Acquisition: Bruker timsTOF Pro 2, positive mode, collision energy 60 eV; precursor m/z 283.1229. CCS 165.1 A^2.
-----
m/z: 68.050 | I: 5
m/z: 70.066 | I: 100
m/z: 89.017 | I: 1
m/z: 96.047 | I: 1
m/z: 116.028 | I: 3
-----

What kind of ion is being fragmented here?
[M+H]+
So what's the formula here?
C12H18N4O2S
The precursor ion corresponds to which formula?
C12H19N4O2S+
How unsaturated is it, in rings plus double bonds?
6
Proposed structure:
CCCC(=O)N1CCCC1C(=O)Nc1nc(C)ns1
